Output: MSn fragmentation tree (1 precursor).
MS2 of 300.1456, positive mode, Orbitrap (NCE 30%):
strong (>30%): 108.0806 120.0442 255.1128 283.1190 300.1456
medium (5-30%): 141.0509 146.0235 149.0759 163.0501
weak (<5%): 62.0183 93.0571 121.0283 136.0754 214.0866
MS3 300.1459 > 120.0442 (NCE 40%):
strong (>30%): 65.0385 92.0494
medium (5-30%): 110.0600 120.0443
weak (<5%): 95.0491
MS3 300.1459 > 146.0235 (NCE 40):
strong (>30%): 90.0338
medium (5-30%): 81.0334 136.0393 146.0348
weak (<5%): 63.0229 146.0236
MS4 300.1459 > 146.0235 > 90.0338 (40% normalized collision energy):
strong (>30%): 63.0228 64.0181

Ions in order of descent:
C15H18N5O2+ -(C8H12N4O)-> C7H6NO+
C15H18N5O2+ -(C7H14N4)-> C8H4NO2+ -(C2O2)-> C6H4N+
{"adduct": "[M+H]+", "formula": "C15H17N5O2", "name": "N-(4-carbamoylphenyl)-1-methyl-4,5,6,7-tetrahydro-1H-1,2,3-benzotriazole-6-carboxamide", "smiles": "Cn1nnc2c1CC(C(=O)Nc1ccc(C(N)=O)cc1)CC2"}
